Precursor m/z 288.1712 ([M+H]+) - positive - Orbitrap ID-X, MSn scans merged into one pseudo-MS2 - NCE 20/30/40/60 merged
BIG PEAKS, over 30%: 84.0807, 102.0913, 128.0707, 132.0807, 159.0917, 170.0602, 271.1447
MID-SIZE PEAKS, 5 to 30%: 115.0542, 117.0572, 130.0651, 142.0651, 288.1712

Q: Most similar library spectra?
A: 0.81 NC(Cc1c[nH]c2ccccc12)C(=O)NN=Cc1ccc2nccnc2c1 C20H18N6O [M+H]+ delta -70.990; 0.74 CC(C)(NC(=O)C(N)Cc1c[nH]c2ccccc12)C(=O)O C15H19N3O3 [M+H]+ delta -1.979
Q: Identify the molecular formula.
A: C16H21N3O2
Q: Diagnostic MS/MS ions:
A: 159.0917 = tryptophan immonium; 130.0651 = indolylmethyl (quinolinium); 84.0807 = tetrahydropyridinium (piperidine type)
Q: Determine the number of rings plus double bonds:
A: 8
Q: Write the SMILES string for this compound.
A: NC(Cc1c[nH]c2ccccc12)C(=O)N1CCCC(O)C1
